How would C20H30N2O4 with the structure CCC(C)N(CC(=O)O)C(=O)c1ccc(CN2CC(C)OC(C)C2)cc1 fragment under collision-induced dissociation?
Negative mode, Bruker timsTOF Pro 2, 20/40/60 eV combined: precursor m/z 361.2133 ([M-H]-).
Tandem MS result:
strong (>30%): 204.1392 361.2137
medium (5-30%): 146.0612 260.1522 261.1611 315.2086 317.2241
weak (<5%): 299.2133
